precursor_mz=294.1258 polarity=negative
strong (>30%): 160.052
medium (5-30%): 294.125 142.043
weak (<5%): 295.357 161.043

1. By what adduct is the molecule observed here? [M-H]-
2. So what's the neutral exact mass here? 295.1321
3. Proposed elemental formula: C17H17N3O2
4. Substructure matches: methoxy; benzene ring; pyrimidine
5. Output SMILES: c1(=O)[nH]c(NCCc2ccc(OC)cc2)nc2ccccc12
6. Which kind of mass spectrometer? Bruker timsTOF Pro 2
7. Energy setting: 20 eV
8. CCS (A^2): 193.8
